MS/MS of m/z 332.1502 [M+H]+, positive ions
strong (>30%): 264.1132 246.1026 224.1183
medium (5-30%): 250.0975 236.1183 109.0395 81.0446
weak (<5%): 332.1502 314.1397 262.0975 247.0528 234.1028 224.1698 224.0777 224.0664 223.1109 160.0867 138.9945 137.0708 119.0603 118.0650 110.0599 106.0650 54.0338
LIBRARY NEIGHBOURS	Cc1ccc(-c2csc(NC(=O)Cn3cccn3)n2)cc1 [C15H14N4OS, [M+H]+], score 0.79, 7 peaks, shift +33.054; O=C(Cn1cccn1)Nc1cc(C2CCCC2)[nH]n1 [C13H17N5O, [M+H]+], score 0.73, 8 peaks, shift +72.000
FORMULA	C19H17N5O
RDBE	14
SMILES	Cc1cccn2cc(-c3ccccc3NC(=O)Cn3cccn3)nc12
INSTRUMENT	Orbitrap ID-X
COLLISION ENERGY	45% (normalized)
